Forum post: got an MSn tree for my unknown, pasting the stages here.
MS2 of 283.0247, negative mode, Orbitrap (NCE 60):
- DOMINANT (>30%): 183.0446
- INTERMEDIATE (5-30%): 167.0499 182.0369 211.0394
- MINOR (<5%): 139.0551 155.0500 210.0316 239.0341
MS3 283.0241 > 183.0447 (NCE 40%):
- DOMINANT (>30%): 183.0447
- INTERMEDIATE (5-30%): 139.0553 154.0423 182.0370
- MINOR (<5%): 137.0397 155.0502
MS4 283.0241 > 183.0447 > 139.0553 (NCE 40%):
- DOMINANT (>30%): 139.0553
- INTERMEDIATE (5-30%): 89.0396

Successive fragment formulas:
C15H7O6- -(C3O4)-> C12H7O2- -(CO2)-> C11H7-
adduct	[M-H]-
formula	C15H8O6
np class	Polyketides / Polycyclic aromatic polyketides / Anthraquinones and anthrones
smiles	O=C(O)c1cc(O)c2c(c1)C(=O)c1cccc(O)c1C2=O
name	Rhein
reported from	Rheum palmatum, Rheum australe and others
